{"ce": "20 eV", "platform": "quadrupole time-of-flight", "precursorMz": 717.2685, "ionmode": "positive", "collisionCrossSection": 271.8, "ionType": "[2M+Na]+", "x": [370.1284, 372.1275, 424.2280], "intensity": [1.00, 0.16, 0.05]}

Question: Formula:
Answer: C18H22ClN3O2
Question: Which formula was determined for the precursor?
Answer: C36H44Cl2N6NaO4+
